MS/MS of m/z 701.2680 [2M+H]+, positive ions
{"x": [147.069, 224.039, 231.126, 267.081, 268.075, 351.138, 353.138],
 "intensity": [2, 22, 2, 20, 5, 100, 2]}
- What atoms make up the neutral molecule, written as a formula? C17H22N2O4S
- What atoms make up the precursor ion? C34H45N4O8S2+
- Structure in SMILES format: O=C(c1ccc(S(=O)(=O)NC2CC2)cc1)N1CCOCC1C1CC1
- Compound: N-cyclopropyl-4-(3-cyclopropylmorpholine-4-carbonyl)benzene-1-sulfonamide
- Instrument: Bruker timsTOF Pro 2
- Which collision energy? stepped 20/40/60 eV
- Collision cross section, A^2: 261.8
